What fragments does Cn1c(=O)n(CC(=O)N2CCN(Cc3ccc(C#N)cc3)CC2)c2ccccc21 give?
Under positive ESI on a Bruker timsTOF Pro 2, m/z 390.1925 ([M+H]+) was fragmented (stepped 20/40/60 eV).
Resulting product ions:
n;m/z;相対強度
1;161.072;1000
2;390.193;332
3;189.067;191
4;133.077;151
5;92.050;35
6;202.135;24
